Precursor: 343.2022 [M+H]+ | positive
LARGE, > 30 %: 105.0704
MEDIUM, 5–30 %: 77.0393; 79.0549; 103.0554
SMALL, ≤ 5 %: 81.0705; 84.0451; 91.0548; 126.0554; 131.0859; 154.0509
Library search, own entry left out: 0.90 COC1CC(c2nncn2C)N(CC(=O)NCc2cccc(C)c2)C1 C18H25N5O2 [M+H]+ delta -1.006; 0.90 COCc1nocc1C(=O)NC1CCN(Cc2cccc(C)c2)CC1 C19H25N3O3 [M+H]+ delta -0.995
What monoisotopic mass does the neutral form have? 342.1943
Possible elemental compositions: C20H26N2O3 (+1.7 ppm), C15H26F4N2O2 (+5.5 ppm), C20H26F4 (-6.3 ppm), C20H29ClF2 (+6.8 ppm), C17H30N2O3S (-8.2 ppm); 38 CHNOPSFCl formulas within 10 ppm
Write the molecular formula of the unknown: C20H26N2O3
Assigned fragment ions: 105.0704 C8H9+; 103.0554 C8H7+; 81.0705 C6H9+; 79.0549 C6H7+; 77.0393 C6H5+
Any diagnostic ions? 77.0393 = phenyl
Note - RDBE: 9
Which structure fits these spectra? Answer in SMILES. Cc1cccc(C2(CNC(=O)CCN3C(=O)CCC3=O)CCCC2)c1
Which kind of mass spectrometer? Bruker timsTOF Pro 2
Energy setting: 60 eV
CCS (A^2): 186.6
